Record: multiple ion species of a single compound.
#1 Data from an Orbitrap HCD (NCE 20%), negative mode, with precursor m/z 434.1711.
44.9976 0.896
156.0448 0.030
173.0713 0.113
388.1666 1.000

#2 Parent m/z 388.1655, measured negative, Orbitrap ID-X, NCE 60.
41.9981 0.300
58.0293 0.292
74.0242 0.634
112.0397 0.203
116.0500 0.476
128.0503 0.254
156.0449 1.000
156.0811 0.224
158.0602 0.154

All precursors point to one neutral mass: 389.1729 from 434.1711 as [M+HCOO]-, 389.1728 from 388.1655 as [M-H]-.
formula: C23H23N3O3
fragments: from the [M+HCOO]- precursor, 388.1666 C23H22N3O3-; 173.0713 C10H9N2O-; 156.0448 C10H6NO-
smiles: O=C1COCC(CC2CN(C(=O)Cn3ccc4ccccc43)c3ccccc32)N1
